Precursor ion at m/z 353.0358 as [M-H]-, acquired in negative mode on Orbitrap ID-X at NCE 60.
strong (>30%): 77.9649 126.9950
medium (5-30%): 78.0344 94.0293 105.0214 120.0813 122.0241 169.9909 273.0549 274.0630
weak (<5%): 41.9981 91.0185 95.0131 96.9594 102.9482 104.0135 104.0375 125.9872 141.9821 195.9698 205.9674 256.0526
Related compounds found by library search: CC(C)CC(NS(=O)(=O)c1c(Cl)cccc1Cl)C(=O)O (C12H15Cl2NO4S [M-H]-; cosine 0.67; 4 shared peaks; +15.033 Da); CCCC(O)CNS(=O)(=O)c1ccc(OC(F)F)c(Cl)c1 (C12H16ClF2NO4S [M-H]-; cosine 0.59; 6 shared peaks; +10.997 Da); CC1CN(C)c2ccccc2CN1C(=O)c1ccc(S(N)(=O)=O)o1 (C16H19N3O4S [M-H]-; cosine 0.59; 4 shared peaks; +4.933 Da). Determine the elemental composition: C15H15ClN2O4S. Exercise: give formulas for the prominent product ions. 274.0630 C15H13ClNO2-, 273.0549 C15H12ClNO2-, 256.0526 C15H11ClNO-, 169.9909 C6H4NO3S-, 126.9950 C6H4ClO-, 120.0813 C8H10N-, 77.9649 NO2S-, 41.9981 CNO-. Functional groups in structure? amide; phenol; sulfonamide; benzene ring; aryl chloride. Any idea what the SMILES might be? Cc1cccc(C)c1NC(=O)c1cc(S(N)(=O)=O)c(Cl)cc1O. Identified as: Xipamide.
